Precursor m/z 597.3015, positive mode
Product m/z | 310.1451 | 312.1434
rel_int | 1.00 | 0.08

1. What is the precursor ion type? [2M+Na]+
2. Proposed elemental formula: C14H25NO3S
3. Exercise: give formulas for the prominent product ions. 310.1451 C14H25NNaO3S+
4. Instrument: Bruker timsTOF Pro 2
5. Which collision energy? 20 eV
6. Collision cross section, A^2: 234.9
